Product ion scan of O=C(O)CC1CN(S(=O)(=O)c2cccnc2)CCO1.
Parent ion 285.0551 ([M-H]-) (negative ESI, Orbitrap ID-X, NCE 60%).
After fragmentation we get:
63.9619 5 O2S-
64.9697 8 HO2S-
77.9650 2 NO2S-
79.9806 2 H2NO2S-
83.0134 2 C4H3O2-
93.0453 40
94.0293 12 C5H4NO-
95.0609 7
141.9962 52 C5H4NO2S-
157.0070 100 C5H5N2O2S-
199.0176 4 C7H7N2O3S-
201.0331 3 C7H9N2O3S-
